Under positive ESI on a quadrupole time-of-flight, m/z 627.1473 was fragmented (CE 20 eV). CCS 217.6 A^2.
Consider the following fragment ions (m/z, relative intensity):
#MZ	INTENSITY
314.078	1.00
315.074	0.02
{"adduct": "[2M+H]+", "neutral_mass": "313.0697", "formula": "C13H13F2N3O2S"}
